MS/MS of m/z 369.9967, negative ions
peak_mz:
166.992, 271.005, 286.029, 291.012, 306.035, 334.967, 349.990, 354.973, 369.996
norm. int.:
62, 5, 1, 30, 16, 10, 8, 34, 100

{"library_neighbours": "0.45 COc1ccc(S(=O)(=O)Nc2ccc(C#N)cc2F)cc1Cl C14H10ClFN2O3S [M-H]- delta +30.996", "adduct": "[M-H]-", "candidate_formulas": "C13H7F6NO3S (-3.0 ppm), C15H14ClNO4S2 (-3.5 ppm), C9H13ClF3NO7S (-3.7 ppm), C11HF4N7O4 (+3.7 ppm), C7H16Cl2FN5O3S2 (-4.3 ppm); 78 CHNOPSFCl formulas within 5 ppm", "formula": "C13H7F6NO3S", "class": "Sulfanilides", "name": "Batabulin", "smiles": "COc1ccc(NS(=O)(=O)c2c(F)c(F)c(F)c(F)c2F)cc1F", "instrument": "Orbitrap ID-X", "collision_energy": "NCE 20%"}
